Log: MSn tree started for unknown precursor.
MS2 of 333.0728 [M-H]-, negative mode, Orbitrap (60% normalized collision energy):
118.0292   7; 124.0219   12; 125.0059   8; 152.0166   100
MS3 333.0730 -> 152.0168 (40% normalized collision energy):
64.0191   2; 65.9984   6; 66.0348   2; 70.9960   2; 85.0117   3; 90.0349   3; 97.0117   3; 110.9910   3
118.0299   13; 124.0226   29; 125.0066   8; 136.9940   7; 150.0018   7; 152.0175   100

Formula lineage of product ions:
C16H17N2O2S2- -(C9H11NOS)-> C7H6NOS-
formula: C16H18N2O2S2
smiles: CCOC(=O)c1c(NC(=S)Nc2ccccc2)sc(C)c1C
